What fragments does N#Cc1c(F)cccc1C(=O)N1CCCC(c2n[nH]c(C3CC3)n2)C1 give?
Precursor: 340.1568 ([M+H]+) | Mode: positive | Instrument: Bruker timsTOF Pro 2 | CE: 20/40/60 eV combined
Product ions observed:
340.1579(1000) [C18H19FN5O+] 191.1297(31) 176.1187(258) [C10H14N3+] 161.0946(23) 160.0876(30) 148.0878(23) 148.0315(85) 148.0197(453) [C8H3FNO+] 136.0876(31) 122.0720(22) 120.0249(153) [C7H3FN+] 100.0188(50)
CCS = 173.8
